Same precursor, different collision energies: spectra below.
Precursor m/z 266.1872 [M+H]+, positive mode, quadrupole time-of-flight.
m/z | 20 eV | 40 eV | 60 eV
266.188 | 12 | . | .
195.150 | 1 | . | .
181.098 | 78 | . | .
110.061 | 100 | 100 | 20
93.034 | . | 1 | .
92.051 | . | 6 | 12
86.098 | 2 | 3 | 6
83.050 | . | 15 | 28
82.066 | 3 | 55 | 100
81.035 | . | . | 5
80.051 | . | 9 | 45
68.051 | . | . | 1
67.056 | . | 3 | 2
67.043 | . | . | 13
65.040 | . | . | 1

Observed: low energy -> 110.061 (C6H8NO+) base peak; high energy -> 82.066 (C5H8N+) base peak.
Which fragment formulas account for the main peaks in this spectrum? 181.098 C9H13N2O2+, 110.061 C6H8NO+, 92.051 C6H6N+, 83.050 C5H7O+, 82.066 C5H8N+, 80.051 C5H6N+, 67.043 C4H5N+. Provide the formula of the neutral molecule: C14H23N3O2. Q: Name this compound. 3-ethyl-1-[2-(furan-2-yl)-2-(piperidin-1-yl)ethyl]urea. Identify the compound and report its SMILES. CCNC(=O)NCC(c1ccco1)N1CCCCC1.
